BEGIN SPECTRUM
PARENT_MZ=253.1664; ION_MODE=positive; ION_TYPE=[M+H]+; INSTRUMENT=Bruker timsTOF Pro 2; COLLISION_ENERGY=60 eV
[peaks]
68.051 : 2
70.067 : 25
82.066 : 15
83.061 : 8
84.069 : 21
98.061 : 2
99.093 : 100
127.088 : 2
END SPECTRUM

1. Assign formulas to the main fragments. 99.093 C5H11N2+, 84.069 C4H8N2+, 70.067 C4H8N+
2. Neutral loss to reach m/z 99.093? C7H10N2O2
3. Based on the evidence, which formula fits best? C12H20N4O2
4. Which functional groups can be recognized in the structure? lactam; tertiary amine; piperazine
5. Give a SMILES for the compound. CC1C(=O)NCCN1Cc1nnc(C(C)(C)C)o1
6. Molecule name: 4-[(5-tert-butyl-1,3,4-oxadiazol-2-yl)methyl]-3-methylpiperazin-2-one
